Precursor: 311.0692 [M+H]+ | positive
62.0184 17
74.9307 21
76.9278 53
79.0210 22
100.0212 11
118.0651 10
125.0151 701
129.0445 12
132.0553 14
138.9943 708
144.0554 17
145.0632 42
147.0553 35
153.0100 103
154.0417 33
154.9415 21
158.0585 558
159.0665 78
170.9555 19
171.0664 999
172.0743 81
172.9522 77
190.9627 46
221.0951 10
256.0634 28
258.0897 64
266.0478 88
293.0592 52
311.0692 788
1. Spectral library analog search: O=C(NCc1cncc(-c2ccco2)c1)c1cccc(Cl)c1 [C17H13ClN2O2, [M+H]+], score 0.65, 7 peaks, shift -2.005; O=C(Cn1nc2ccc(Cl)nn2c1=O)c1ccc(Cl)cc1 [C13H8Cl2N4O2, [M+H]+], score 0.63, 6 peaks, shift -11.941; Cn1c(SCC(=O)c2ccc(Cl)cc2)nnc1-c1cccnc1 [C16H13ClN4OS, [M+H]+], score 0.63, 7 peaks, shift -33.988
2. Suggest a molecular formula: C16H11ClN4O
3. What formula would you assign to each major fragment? 258.0897 C16H10N4+; 172.0743 C9H8N4+; 171.0664 C9H7N4+; 159.0665 C8H7N4+; 158.0585 C8H6N4+; 153.0100 C8H6ClO+; 138.9943 C7H4ClO+; 125.0151 C7H6Cl+
4. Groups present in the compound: ketone; benzene ring; imidazole; aryl chloride
5. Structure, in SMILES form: O=C(Cn1c2ccccc2n2ncnc12)c1ccc(Cl)cc1
6. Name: 1-(4-chlorophenyl)-2-(4H-[1,2,4]triazolo[1,5-a]benzimidazol-4-yl)ethanone
7. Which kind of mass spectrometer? Orbitrap ID-X
8. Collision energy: NCE 45%
